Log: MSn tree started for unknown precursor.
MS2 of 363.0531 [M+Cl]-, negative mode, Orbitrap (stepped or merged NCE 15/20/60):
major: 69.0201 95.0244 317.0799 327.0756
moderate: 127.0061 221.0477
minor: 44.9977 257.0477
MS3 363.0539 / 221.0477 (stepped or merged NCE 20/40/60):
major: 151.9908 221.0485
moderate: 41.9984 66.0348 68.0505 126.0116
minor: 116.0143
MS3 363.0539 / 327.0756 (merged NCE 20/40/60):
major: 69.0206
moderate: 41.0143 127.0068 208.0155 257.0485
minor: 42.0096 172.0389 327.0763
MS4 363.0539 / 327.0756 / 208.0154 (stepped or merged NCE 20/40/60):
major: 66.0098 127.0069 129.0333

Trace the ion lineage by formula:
C15H13Cl2N6O-, minus ClH gives C15H12ClN6O-
Formula: C15H13ClN6O
Smiles: c1ccccc1CC(C(=O)Nc1ccc(Cl)cn1)n1cnnn1
